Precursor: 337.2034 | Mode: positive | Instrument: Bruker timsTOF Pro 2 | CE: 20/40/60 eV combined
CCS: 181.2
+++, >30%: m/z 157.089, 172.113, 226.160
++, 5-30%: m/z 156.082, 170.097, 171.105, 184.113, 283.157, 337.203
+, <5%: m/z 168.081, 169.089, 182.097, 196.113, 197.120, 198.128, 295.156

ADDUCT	[M+H]+
PRECURSOR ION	C20H25N4O+
FRAGMENTS	283.157 C16H19N4O+; 172.113 C12H14N+; 171.105 C12H13N+; 170.097 C12H12N+; 157.089 C11H11N+; 156.082 C11H10N+
FORMULA	C20H24N4O
SMILES	Cc1ccc2c(CCNC(=O)c3ccnn3C3CCC3)cn(C)c2c1
